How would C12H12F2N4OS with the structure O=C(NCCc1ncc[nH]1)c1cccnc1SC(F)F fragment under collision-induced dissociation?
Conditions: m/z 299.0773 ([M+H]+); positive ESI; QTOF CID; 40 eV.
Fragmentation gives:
TALL (30-100%):
95.061
MEDIUM (5-30%):
138.001 [C6H4NOS+] / 124.020 / 187.998 [C7H4F2NOS+] / 96.025
SHORT (0-5%):
137.017 / 112.088 [C5H10N3+] / 214.044
